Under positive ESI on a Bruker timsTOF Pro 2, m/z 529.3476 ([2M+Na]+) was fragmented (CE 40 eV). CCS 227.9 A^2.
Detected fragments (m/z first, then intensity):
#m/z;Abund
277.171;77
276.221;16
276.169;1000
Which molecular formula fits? C13H23N3O2. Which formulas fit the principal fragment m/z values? 276.169 C13H23N3NaO2+. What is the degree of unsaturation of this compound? 4.
